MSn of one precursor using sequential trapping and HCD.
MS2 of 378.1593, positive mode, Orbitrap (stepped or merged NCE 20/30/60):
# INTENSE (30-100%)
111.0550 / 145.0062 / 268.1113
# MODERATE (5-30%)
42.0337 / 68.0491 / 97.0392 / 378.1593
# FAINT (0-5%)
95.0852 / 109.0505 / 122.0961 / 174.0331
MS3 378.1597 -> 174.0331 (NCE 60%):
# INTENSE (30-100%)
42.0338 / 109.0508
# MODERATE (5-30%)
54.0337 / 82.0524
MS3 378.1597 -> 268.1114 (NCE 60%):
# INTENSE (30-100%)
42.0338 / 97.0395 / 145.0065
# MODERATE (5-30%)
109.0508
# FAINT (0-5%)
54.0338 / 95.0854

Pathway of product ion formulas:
C17H24N5O3S+ -(C12H16N2O)-> C5H8N3O2S+
C17H24N5O3S+ -(C5H6N2O)-> C12H18N3O2S+
{"adduct": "[M+H]+", "formula": "C17H23N5O3S", "smiles": "n1cc(S(=O)(=O)N2CC3CCCC3(COc3nccc(C)n3)C2)cn1C"}
